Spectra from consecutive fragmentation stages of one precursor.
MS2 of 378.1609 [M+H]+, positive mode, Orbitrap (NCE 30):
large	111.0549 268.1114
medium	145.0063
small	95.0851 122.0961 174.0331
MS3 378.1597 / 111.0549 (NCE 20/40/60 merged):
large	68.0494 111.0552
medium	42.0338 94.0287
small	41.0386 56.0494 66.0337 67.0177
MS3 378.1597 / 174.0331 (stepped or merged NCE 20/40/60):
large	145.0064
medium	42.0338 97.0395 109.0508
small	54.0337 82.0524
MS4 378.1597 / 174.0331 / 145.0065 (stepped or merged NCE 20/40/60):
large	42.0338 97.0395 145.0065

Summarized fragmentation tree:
C17H24N5O3S+, minus C12H17N3O2S gives C5H7N2O+
C17H24N5O3S+, minus C12H16N2O gives C5H8N3O2S+, minus CH3N gives C4H5N2O2S+
- Elemental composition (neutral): C17H23N5O3S
- Canonical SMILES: Cc1ccnc(OCC23CCCC2CN(S(=O)(=O)c2cnn(C)c2)C3)n1
